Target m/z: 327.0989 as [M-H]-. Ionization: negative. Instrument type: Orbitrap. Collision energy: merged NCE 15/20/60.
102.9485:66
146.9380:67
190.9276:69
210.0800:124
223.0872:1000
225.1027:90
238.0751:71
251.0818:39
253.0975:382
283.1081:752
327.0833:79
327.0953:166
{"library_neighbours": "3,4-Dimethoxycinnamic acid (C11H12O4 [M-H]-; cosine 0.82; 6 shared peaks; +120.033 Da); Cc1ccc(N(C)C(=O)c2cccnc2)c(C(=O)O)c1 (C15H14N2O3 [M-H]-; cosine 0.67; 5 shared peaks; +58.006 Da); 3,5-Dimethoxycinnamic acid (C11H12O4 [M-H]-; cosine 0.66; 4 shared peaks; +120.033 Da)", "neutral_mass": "328.1059", "formula": "C17H16N2O5", "rdbe": "11", "class": "Naphthyridines", "groups": "carboxylic acid; methoxy; benzene ring; pyridine", "smiles": "COc1cc2nc(O)c3c(C)nc(C)c(C(=O)O)c3c2cc1OC"}
